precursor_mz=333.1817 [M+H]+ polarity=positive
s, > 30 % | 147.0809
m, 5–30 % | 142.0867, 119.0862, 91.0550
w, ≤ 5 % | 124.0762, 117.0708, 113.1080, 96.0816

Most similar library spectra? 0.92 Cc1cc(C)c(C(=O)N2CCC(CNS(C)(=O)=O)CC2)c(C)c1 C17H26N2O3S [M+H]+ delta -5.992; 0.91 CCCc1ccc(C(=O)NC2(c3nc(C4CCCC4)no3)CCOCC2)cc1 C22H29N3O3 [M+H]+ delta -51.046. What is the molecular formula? C18H24N2O4. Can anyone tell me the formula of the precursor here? C18H25N2O4+. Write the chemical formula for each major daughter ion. 147.0809 C10H11O+, 142.0867 C7H12NO2+, 119.0862 C9H11+, 91.0550 C7H7+. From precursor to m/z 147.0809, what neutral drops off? C8H14N2O3. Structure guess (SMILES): CCCc1ccc(C(=O)NC2CCCCN(CC(=O)O)C2=O)cc1. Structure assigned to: 2-[2-oxo-3-(4-propylbenzamido)azepan-1-yl]acetic acid. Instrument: Bruker timsTOF Pro 2. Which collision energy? 40 eV. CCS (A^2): 186.0.
